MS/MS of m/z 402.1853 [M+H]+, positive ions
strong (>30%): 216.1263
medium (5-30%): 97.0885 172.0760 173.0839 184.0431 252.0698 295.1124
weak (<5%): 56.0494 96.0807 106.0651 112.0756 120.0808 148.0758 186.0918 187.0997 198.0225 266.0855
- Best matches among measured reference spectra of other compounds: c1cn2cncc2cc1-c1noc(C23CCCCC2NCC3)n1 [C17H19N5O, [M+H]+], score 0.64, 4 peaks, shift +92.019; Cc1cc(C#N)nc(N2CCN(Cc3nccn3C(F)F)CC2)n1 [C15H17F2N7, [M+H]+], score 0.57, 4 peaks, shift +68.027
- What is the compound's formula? C21H27N3O3S
- Class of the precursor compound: Organooxygen compounds / Carbonyl compounds
- SMILES: Cc1cccc(CCN2CCC(C(=O)c3ccc(NS(C)(=O)=O)cc3)CC2)n1
- Instrument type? Orbitrap ID-X
- Which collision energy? NCE 60%
